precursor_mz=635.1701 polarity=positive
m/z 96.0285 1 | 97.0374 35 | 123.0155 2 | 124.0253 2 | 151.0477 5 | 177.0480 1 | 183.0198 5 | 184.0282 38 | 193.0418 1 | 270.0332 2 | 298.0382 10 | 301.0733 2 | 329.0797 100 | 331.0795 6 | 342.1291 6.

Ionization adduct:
[2M+Na]+
How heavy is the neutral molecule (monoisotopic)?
306.0899
Give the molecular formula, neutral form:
C12H14N6O2S
What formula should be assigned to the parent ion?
C24H28N12NaO4S2+
Assign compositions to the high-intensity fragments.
184.0282 C5H6N5OS+; 183.0198 C5H8N2NaO2S+; 97.0374 C2H6N2NaO+
Q: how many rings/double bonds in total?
9
What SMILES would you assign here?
CNC(=O)NC(=O)C(C)Sc1nnnn1-c1ccccc1
Which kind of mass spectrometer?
Bruker timsTOF Pro 2
Which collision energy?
20/40/60 eV combined
CCS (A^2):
242.8
